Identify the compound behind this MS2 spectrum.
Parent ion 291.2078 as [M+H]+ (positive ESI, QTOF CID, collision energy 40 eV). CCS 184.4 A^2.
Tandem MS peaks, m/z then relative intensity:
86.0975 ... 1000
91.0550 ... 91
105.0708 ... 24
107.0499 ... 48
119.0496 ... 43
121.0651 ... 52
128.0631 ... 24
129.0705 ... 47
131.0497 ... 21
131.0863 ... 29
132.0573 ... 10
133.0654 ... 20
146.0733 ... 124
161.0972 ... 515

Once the [M+H]+ adduct is accounted for, M = 291.2078 - 1.0073 = 290.2005 Da.
Formula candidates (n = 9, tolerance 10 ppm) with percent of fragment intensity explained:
C10H26N8S +1.4 ppm, 49%
C17H26N2O2 +3.8 ppm, 100%
C12H27ClN6 +6.7 ppm, 89%
C12H24F2N6 -8.7 ppm, 50%
C10H23FN8O +9.1 ppm, 82%
We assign C17H26N2O2, which fits the MS/MS peaks best (+3.8 ppm; RDBE = 6).
Key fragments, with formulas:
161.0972 C11H13O+, loss of C6H14N2O
146.0733 C10H10O+, loss of C7H17N2O
129.0705 C10H9+, loss of C7H18N2O2
121.0651 C8H9O+, loss of C9H18N2O
119.0496 C8H7O+, loss of C9H20N2O
107.0499 C7H7O+, loss of C10H20N2O
91.0550 C7H7+, loss of C10H20N2O2; benzyl/tropylium
86.0975 C5H12N+, loss of C12H15NO2
The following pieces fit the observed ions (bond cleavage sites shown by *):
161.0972 *C1CC(c2cccc(OC)c2)C1
146.0733 *Oc1cccc(C2CC(*)C2)c1
129.0705 *c1cccc(C2CC(*)C2)c1
121.0651 *C(*)c1cccc(OC)c1
Conclusion: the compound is COc1cccc(C2CC(NC(=O)CN(C)C(C)C)C2)c1, formula C17H26N2O2.
